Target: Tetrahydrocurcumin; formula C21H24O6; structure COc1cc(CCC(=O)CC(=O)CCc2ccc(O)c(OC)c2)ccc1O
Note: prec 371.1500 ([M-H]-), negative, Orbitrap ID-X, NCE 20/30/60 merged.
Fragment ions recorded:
57.034 / 0.42
99.045 / 1.00
135.045 / 0.40
177.055 / 0.15
193.086 / 0.33
214.123 / 0.25
235.097 / 1.00
269.103 / 0.12
371.148 / 0.48
